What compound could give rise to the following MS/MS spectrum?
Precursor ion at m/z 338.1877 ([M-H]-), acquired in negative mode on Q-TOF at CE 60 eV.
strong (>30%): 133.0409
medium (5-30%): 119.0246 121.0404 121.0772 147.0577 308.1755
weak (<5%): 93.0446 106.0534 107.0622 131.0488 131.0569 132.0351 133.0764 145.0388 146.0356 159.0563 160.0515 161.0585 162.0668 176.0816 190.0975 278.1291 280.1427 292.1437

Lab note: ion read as [M-H]-, so M = 338.1877 + 1.0073 = 339.1950 Da.
Mass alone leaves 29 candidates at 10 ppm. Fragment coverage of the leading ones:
C20H25N3O2 +0.9 ppm, 98%
C17H26FN3O3 -2.5 ppm, 98%
C13H22FN9O +5.4 ppm, 99%
Tied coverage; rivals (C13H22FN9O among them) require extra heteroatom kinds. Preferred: C20H25N3O2, +0.9 ppm, RDBE 10.
Fragment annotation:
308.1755 C19H22N3O-, loss of formaldehyde (CH2O)
176.0816 C9H10N3O-, loss of C11H14O
147.0577 C8H7N2O-, loss of C12H17NO
133.0409 C7H5N2O-, loss of C13H19NO
121.0772 C7H9N2-, loss of C13H15NO2
121.0404 C6H5N2O-, loss of C14H19NO
119.0246 C6H3N2O-, loss of C14H21NO
The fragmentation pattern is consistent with Cc1cccc(C2CCN(C(=O)c3c[nH]nc3C3CCOCC3)C2)c1, formula C20H25N3O2.
